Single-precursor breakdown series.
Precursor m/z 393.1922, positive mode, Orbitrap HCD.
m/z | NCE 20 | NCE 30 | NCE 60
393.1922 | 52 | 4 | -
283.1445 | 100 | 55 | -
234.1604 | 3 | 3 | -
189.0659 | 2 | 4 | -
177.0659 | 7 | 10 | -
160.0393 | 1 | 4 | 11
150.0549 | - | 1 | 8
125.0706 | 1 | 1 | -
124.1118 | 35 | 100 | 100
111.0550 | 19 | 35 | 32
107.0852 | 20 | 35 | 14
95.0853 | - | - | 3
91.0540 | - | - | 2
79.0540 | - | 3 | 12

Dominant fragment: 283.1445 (C17H19N2O2+) at low energy, 124.1118 (C8H14N+) at high energy.
adduct: [M+H]+
fragments: 283.1445 C17H19N2O2+, 177.0659 C9H9N2O2+, 160.0393 C9H6NO2+, 124.1118 C8H14N+, 111.0550 C5H7N2O+, 107.0852 C8H11+, 79.0540 C6H7+
formula: C22H24N4O3
smiles: Cc1cnc(OCC23CCCC2CN(C(=O)Cc2noc4ccccc24)C3)nc1
